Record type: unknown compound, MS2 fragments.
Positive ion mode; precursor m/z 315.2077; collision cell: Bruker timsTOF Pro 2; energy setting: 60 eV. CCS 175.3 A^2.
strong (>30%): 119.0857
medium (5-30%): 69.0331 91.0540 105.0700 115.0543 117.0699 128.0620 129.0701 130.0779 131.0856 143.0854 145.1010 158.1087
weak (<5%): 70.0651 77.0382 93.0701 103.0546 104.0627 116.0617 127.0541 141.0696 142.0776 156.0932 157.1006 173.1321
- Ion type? [M+H]+
- Neutral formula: C19H26N2O2
- Structure, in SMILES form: C1CCCN(C(=O)CNC(=O)C2CC2)C1c1cccc(C)c1C
